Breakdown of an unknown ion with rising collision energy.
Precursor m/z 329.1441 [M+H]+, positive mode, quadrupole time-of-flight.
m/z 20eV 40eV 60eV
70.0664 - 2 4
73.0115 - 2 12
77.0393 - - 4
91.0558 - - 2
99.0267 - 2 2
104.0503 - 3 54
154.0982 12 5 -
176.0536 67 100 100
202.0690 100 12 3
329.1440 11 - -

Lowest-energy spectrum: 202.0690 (C12H12NS+) on top. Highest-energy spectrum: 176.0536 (C10H10NS+) on top.
Question: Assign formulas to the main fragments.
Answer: 202.0690 C12H12NS+; 176.0536 C10H10NS+; 154.0982 C7H12N3O+
Question: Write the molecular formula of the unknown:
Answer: C17H20N4OS
Question: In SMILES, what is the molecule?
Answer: Cc1nc(-c2ccccc2)sc1C(C)N(C)Cc1nc(C)no1
